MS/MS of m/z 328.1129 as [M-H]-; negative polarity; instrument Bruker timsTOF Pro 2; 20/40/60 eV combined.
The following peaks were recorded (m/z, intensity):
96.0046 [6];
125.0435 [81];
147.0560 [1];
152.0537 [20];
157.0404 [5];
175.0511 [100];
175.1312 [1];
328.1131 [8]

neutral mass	329.1198
precursor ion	C17H18N3O2S-
fragments	175.0511 C9H7N2O2-, 157.0404 C9H5N2O-, 152.0537 C8H10NS-, 96.0046 C5H4S-
formula	C17H19N3O2S
rdbe	10
groups	amide; benzene ring; thiazole
smiles	NC(=O)c1cccc(CNC(=O)c2scnc2C2CCCC2)c1
